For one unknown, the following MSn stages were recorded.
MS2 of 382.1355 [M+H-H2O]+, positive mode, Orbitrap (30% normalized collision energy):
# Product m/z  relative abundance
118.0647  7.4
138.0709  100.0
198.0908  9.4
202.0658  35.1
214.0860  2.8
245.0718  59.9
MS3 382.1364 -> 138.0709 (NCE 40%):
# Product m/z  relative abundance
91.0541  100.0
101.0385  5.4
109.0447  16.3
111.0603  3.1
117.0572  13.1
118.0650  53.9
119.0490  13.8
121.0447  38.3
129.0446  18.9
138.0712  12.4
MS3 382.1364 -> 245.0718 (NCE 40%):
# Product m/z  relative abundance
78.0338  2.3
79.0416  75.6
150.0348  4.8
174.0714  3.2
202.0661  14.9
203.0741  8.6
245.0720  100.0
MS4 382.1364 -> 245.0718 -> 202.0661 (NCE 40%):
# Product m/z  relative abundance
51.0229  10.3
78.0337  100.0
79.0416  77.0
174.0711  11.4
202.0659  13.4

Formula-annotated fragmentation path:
C21H18F2N3O2+ -(C13H9FN2O2)-> C8H9FN+
C21H18F2N3O2+ -(C8H8FN)-> C13H10FN2O2+ -(CHNO)-> C12H9FNO+
Which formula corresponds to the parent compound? C21H19F2N3O3. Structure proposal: c1cc(F)ccc1C(O)CNC(=O)NCc1ccc(Oc2cccnc2)c(F)c1.
